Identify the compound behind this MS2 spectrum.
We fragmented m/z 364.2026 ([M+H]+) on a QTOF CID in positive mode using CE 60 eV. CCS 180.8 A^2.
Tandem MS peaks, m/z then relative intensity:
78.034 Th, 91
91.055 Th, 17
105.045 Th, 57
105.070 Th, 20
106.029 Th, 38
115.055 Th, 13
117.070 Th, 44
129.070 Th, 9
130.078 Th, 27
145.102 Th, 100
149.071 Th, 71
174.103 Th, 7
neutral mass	363.1947
precursor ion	C22H26N3O2+
fragments	149.071 C8H9N2O+; 145.102 C11H13+; 117.070 C9H9+; 105.045 C6H5N2+; 78.034 C5H4N+
diagnostic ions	91.055 = benzyl/tropylium
formula	C22H25N3O2
rdbe	12
smiles	O=C(c1ccccn1)N1CCN(C(=O)Cc2ccc3c(c2)CCCC3)CC1
